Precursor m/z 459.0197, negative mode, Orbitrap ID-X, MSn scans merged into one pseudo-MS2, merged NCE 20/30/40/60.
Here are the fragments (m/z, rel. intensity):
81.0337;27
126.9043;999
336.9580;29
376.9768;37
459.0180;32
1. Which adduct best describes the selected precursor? [M-H]-
2. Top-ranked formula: C20H17IN2O3
3. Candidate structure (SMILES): C1(=O)c2cc(I)ccc2NC(c2ccc(C)o2)N1c1ccc(OC)cc1
